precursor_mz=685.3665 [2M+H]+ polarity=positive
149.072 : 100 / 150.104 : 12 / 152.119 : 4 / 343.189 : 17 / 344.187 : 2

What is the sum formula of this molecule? C17H22N6O2. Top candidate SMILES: c1cnn(C)c1N1CCCC(NC(=O)c2ccc(N(C)C)nc2)C1=O. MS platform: Bruker timsTOF Pro 2. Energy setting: 60 eV. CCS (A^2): 254.8.
